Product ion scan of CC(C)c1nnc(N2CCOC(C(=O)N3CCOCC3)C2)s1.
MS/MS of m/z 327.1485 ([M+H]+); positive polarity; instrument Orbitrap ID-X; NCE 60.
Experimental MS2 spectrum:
56.0495 : 2 C3H6N+; 70.0286 : 2 C3H4NO+; 84.0443 : 14 C4H6NO+; 84.9854 : 3 C2HN2S+; 116.0164 : 3; 127.0324 : 20 C5H7N2S+; 128.0165 : 2; 156.0589 : 14 C6H10N3S+; 170.0747 : 7 C7H12N3S+; 184.0539 : 17 C7H10N3OS+; 212.0853 : 100 C9H14N3OS+
